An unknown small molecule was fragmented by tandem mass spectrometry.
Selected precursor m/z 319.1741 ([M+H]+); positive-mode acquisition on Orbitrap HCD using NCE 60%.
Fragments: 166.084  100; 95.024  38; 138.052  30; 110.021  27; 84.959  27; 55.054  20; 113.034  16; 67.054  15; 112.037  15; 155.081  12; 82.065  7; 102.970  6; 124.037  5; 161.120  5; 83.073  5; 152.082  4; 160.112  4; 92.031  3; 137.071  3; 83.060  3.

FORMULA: C14H21F3N4O
SMILES: CC(C)n1ccc(C(=O)NC2CCCN(CC(F)(F)F)C2)n1
